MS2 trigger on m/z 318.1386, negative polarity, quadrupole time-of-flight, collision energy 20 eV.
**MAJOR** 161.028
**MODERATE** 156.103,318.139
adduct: [M-H]-
neutral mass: 319.1453
formula: C14H25NO5S
fragments: 161.028 C6H9O3S-, 156.103 C8H14NO2-
rdbe: 3
groups: carboxylic acid; amide; sulfone; piperidine
smiles: CC(C)(C)S(=O)(=O)CC(=O)N1CCCC(CCC(=O)O)C1
